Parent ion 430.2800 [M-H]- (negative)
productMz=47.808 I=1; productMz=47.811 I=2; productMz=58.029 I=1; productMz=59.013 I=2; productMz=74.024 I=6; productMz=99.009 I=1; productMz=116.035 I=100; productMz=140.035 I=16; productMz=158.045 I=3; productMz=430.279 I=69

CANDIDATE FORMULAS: C21H36F3N5O (+0.2 ppm), C15H38FN7O6 (+1.2 ppm), C22H41NO7 (-2.4 ppm), C24H35F2N5 (+2.8 ppm), C17H38N9O2P (-3.1 ppm); 18 CHNOPSFCl formulas within 5 ppm
FORMULA: C22H41NO7
PRECURSOR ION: C22H40NO7-
RDBE: 3
CLASS: Sphingolipids / Ceramides
NP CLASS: Fatty acids; Sphingolipids
GROUPS: carboxylic acid, amide, alcohol
NAME: Sphingofungin D
SMILES: CC(=O)NC(C(=O)O)C(O)C(O)C(O)C=CCCCCCCC(O)CCCCCC
MAIN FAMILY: Trichocomaceae
INSTRUMENT: Orbitrap ID-X
COLLISION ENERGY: NCE 20
